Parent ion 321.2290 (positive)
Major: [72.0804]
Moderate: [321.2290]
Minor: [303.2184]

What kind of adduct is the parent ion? [M+H]+. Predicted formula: C17H28N4O2. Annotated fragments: 72.0804 C4H10N+. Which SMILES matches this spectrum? CN(C)CCOc1cc(CNC(=O)N2CCCC2(C)C)ccn1. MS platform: Orbitrap ID-X. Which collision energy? NCE 20%.
